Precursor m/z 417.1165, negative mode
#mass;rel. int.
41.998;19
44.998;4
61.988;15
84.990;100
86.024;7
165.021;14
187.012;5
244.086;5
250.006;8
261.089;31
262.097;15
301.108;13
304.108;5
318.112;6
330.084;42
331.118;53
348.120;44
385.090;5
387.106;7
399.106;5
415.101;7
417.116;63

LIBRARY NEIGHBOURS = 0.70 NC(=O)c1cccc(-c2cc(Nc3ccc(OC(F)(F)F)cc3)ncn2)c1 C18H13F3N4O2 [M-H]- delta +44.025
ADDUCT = [M-H]-
NEUTRAL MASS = 418.1253
CANDIDATE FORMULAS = C10H23F5N6O2S2 (-1.5 ppm), C16H21F6N2O2P (-1.7 ppm), C20H17F3N4O3 (-3.6 ppm); 105 CHNOPSFCl formulas within 5 ppm
FORMULA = C20H17F3N4O3
NEUTRAL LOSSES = H2O (water) to 399.106, CH2O (formaldehyde) to 387.106
NAME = GNF-5
SMILES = O=C(NCCO)c1cccc(-c2cc(Nc3ccc(OC(F)(F)F)cc3)ncn2)c1
INSTRUMENT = Orbitrap ID-X
COLLISION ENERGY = NCE 45
